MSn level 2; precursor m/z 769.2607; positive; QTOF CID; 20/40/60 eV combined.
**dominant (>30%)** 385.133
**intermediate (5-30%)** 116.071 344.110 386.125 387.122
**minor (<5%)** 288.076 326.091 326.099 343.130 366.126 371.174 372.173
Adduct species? [2M+H]+. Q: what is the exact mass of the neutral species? 384.1256. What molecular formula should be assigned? C19H20N4O3S. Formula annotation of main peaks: 385.133 C19H21N4O3S+. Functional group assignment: amide; pyridine; thiophene. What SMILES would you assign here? CC(=O)N1CC(NC(=O)c2cc(-c3cc(C)sc3C)nc3onc(C)c23)C1.
